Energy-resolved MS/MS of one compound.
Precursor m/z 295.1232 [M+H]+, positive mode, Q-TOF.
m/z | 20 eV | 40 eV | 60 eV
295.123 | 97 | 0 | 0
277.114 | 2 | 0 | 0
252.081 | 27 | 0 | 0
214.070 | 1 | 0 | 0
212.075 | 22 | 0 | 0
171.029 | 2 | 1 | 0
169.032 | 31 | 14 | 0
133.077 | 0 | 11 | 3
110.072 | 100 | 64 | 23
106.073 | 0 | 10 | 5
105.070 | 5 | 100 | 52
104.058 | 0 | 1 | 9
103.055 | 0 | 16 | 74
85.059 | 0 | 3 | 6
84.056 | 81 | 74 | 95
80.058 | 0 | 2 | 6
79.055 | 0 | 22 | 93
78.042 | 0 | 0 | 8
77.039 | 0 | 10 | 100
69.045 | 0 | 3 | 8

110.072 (C5H8N3+) dominates at low energy and 77.039 (C6H5+) at high energy.
Chemical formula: C13H18N4O2S. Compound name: 4-ethyl-N-[1-(4-methyl-4H-1,2,4-triazol-3-yl)ethyl]benzene-1-sulfonamide. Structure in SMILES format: n1(C)cnnc1C(C)NS(=O)(=O)c1ccc(CC)cc1.
